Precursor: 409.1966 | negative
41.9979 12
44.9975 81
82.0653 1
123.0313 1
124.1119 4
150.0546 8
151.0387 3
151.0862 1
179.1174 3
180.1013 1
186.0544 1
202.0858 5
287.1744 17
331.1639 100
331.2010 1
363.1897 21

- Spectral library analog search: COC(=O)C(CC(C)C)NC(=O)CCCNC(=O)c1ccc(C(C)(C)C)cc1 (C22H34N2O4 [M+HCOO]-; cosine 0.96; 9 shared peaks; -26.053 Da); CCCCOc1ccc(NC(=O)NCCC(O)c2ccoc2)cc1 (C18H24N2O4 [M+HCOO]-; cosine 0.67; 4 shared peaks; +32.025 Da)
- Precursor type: [M+HCOO]-
- MolecularFormula: C19H28N2O5
- Any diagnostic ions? 41.9979 = cyanate
- SMILES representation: COC(=O)C(CC(C)C)NC(=O)CCCNC(=O)c1ccc(OC)cc1
- MS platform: Orbitrap ID-X
- Collision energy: NCE 15/20/60 merged
